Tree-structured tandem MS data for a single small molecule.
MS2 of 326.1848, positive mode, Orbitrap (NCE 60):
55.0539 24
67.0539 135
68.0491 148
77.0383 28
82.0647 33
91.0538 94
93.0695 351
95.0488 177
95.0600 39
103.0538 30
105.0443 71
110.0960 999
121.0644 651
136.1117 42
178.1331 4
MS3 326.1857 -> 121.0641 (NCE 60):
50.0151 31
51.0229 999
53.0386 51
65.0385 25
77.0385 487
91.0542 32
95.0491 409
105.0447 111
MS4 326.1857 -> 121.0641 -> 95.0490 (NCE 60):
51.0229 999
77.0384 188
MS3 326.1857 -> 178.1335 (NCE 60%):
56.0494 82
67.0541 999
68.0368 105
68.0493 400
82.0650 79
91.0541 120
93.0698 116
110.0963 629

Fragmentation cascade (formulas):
C19H24N3O2+ -(C11H15N3O)-> C8H9O+ -(C2H2)-> C6H7O+
C19H24N3O2+ -(C9H8O2)-> C10H16N3+
How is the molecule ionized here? [M+H]+. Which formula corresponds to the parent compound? C19H23N3O2. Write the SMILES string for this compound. CC(Oc1ccccc1)C(=O)N1C2CCC1CC(n1cccn1)C2.
